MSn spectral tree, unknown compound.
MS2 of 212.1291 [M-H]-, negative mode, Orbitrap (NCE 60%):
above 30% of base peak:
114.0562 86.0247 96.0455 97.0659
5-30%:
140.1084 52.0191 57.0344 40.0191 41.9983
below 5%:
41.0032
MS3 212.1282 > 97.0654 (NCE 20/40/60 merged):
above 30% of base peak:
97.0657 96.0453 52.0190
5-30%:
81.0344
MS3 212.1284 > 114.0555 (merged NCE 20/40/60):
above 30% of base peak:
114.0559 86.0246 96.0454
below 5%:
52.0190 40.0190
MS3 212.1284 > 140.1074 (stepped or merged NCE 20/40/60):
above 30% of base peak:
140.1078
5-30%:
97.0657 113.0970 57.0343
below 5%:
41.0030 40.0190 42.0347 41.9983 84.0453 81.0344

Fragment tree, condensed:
C11H18NO3- -(C5H9NO2)-> C6H9O-
C11H18NO3- -(C6H10O)-> C5H8NO2-
C11H18NO3- -(C3H4O2)-> C8H14NO-
Formula	C11H19NO3
Smiles	CC(C)(C)CC(=O)NC1(C(=O)O)CCC1
